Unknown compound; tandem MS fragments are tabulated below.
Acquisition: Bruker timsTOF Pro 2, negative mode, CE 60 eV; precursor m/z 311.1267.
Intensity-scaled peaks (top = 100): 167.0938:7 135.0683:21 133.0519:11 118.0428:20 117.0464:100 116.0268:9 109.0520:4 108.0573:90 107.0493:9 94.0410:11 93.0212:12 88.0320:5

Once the [M-H]- adduct is accounted for, M = 311.1267 + 1.0073 = 312.1340 Da.
Elemental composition C15H16N6O2 (+1.6 ppm, RDBE 11), picked from 42 formulas within 10 ppm.
Explaining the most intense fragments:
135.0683 C6H7N4-, loss of C9H8N2O2
133.0519 C6H5N4-, loss of C9H10N2O2
118.0428 C6H4N3-, loss of C9H11N3O2
117.0464 C7H5N2-, loss of C8H10N4O2
108.0573 C5H6N3-, loss of C10H9N3O2
94.0410 C4H4N3-, loss of C11H11N3O2
93.0212 C3HN4-, loss of C12H14N2O2
Fragment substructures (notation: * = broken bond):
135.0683 *C1CC(c2ncn[nH]2)N(*)C1
133.0519 *C1CC(c2ncn[nH]2)N(*)C1
117.0464 *c1n[nH]c2ccccc12
94.0410 *CC(*)c1ncn[nH]1
Identified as 3-[(2S,4R)-4-methoxy-2-(1H-1,2,4-triazol-5-yl)pyrrolidine-1-carbonyl]-1H-indazole (C15H16N6O2); SMILES: COC1CC(c2ncn[nH]2)N(C(=O)c2n[nH]c3ccccc23)C1
